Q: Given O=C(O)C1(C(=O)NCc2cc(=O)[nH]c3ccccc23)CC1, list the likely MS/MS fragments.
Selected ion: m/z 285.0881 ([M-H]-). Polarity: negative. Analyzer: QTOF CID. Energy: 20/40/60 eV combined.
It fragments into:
116.0511 99
144.0459 228
146.0612 29
158.0490 22
173.0722 376
183.0558 28
199.0500 41
214.0876 33
223.0869 50
241.0984 999
285.0894 112
